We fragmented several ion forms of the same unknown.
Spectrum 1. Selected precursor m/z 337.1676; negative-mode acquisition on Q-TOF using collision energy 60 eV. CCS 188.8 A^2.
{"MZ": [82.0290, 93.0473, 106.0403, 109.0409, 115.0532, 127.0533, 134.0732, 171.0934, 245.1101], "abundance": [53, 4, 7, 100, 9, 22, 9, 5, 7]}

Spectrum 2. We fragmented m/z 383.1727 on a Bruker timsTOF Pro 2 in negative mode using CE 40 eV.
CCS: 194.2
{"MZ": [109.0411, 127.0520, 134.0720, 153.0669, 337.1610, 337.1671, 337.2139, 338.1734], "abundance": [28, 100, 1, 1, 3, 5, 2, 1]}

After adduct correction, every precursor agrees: 338.1749 from 337.1676 as [M-H]-; 338.1745 from 383.1727 as [M+HCOO]-.
- Deduce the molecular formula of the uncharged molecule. C19H22N4O2
- Product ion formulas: from the [M+HCOO]- precursor, 337.1671 C19H21N4O2-, 127.0520 C5H7N2O2-, 109.0411 C5H5N2O-
- SMILES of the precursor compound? O=C1CCC(C(=O)NC2CCCc3c2cnn3Cc2ccccc2)N1
